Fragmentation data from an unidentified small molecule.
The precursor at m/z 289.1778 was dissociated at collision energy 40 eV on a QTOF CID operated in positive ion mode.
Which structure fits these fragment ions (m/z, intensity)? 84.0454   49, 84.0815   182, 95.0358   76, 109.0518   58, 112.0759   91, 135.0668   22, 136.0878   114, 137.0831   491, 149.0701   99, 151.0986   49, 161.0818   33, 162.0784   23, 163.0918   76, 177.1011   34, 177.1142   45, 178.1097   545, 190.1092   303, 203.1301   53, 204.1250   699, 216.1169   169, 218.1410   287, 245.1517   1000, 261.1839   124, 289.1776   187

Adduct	[M+H]+
Neutral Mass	288.1699
Precursor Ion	C14H21N6O+
Fragments	261.1839 C13H21N6+; 245.1517 C12H17N6+; 218.1410 C11H16N5+; 204.1250 C10H14N5+; 190.1092 C9H12N5+; 178.1097 C8H12N5+; 112.0759 C6H10NO+; 84.0815 C5H10N+
Neutral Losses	CO (carbon monoxide) to 261.1839
Formula	C14H20N6O
Rdbe	8
Groups	lactam, aniline nitrogen, pyrimidine
Smiles	C1(=O)NCCCN(c2cc(CCC)nc3ncnn23)C1C
